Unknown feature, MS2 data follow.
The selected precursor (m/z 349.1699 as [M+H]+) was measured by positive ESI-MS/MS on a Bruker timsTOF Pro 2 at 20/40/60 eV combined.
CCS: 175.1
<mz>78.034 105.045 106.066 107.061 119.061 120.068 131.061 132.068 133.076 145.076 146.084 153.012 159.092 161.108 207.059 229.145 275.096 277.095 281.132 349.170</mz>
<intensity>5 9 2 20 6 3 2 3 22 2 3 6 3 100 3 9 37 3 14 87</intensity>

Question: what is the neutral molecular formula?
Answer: C17H24N4O2S
Question: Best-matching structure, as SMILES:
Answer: CC(C)(C)S(=O)(=O)c1ccc(N2CCC(n3ccnc3)CC2)cn1
Question: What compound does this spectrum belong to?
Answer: 5-[4-(1H-imidazol-1-yl)piperidin-1-yl]-2-(2-methylpropane-2-sulfonyl)pyridine
